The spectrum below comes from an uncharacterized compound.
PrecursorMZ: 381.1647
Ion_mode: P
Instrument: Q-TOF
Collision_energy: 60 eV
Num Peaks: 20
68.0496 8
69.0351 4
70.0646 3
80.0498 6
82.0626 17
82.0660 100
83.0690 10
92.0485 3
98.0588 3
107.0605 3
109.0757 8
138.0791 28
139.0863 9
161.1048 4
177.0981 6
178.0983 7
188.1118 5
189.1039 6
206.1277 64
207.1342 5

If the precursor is [M+Na]+, then M = 381.1647 - 22.9892 = 358.1755 Da.
65 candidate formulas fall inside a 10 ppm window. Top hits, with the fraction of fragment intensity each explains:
C17H22N6O3 +0.4 ppm, 97%
C17H30N2O2S2 +1.7 ppm, 97%
C12H23ClN10O +2.8 ppm, 97%
Candidate C17H22N6O3 preferred (+0.4 ppm, RDBE 10); candidates such as C17H30N2O2S2 achieve the same coverage only with more heteroatom kinds.
The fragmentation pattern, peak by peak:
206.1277 C11H16N3O+, loss of C6H6N3NaO2
109.0757 C6H9N2+, loss of C11H13N4NaO3
82.0660 C5H8N+, loss of C12H14N5NaO3
82.0626 C3H9NNa+, loss of C14H13N5O3
68.0496 C4H6N+, loss of C13H16N5NaO3
Substructures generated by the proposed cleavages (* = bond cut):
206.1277 *C1CCCN1Cc1nc(O)cc(CC)n1
109.0757 *c1cc(CC)nc(*)n1
82.0660 *CN1CCCC1*
68.0496 *C1CCCN1*
Formula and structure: C17H22N6O3; CCc1cc(O)nc(CN2CCCC2c2nc(C(=O)NC3CC3)no2)n1
